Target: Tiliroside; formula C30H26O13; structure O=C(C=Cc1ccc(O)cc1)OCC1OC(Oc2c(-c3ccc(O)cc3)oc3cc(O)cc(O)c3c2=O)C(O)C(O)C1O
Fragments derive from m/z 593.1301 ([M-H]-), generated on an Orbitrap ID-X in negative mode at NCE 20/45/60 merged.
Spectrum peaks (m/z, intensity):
119.0501 (5); 145.0291 (14); 151.0033 (6); 185.0595 (3); 227.0340 (42); 229.0498 (17); 255.0288 (80); 256.0365 (8); 257.0443 (6); 284.0313 (100); 285.0390 (84); 593.1306 (6)
